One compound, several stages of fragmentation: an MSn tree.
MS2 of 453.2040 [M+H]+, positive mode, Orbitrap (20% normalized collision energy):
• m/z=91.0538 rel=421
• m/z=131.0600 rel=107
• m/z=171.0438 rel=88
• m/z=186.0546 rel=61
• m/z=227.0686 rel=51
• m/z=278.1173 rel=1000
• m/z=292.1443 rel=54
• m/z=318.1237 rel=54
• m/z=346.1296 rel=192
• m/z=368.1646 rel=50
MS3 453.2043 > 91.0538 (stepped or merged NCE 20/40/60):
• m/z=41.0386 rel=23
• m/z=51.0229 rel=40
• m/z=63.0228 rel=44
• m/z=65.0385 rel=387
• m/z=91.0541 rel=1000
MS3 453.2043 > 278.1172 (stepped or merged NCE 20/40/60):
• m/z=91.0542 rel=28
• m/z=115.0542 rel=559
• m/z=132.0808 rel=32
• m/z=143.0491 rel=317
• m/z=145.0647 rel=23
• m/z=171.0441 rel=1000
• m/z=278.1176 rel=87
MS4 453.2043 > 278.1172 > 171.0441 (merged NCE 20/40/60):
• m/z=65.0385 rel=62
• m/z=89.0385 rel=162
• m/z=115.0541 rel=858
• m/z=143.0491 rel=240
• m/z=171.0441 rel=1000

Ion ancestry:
C26H25N6O2+ -(C19H18N6O2)-> C7H7+
C26H25N6O2+ -(C8H9N5)-> C18H16NO2+
1. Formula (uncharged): C26H24N6O2
2. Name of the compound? 7-[2-(benzyloxy)phenyl]-5-methyl-N-(2-methylphenyl)-4,7-dihydrotetraazolo[1,5-a]pyrimidine-6-carboxamide
3. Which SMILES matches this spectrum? CC1=C(C(=O)Nc2ccccc2C)C(c2ccccc2OCc2ccccc2)n2nnnc2N1
